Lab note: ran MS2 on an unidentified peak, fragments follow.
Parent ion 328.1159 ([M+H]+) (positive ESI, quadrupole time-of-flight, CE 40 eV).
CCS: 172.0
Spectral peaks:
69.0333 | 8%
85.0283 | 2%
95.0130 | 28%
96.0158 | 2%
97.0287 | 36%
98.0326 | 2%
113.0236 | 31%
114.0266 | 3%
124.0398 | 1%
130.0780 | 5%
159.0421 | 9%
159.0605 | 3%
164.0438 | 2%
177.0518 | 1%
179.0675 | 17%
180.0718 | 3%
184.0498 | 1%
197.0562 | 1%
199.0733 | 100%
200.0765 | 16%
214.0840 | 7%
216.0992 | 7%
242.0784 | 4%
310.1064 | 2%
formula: C16H16F3NO3
smiles: O=C(O)C1(C(=O)N2CCC(c3cccc(C(F)(F)F)c3)C2)CC1
